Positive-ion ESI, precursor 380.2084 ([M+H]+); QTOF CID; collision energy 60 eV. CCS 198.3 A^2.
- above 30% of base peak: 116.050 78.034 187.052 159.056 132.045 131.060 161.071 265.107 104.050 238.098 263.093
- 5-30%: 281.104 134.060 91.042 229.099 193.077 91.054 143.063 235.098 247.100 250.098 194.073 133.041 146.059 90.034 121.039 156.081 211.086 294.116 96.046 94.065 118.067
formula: C21H25N5O2
smiles: CCCc1noc2nc(C3CC3)cc(C(=O)Nc3cc(CN(C)C)ccn3)c12
